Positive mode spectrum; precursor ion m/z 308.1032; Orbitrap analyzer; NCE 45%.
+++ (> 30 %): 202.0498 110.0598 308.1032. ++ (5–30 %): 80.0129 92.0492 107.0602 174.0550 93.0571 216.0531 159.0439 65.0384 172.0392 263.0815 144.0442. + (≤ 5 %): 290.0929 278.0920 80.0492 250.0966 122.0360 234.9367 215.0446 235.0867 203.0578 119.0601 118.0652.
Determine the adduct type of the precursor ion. [M+H]+. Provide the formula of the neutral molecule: C17H13N3O3. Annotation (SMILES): O=c1ccc(-c2ccc3c(c2)OCO3)nn1Cc1cccnc1.
